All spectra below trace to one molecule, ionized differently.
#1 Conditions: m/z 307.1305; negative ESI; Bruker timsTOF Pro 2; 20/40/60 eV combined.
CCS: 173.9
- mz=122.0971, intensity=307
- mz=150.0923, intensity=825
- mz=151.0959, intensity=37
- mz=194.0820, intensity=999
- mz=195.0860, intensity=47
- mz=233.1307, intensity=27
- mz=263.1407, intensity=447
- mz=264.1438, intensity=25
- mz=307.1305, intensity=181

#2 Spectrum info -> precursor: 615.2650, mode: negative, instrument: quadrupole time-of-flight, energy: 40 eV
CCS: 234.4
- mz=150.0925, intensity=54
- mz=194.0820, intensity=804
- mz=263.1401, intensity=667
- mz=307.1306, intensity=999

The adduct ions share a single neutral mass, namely 308.1378 from 307.1305 as [M-H]-; 308.1361 from 615.2650 as [2M-H]-.
formula: C15H20N2O5
fragments: from the [M-H]- precursor, 263.1407 C14H19N2O3-; 150.0923 C9H12NO-; 122.0971 C8H12N-
smiles: CC(C)Cc1cc(C(=O)N2CCOCC2C(=O)O)cc(O)n1
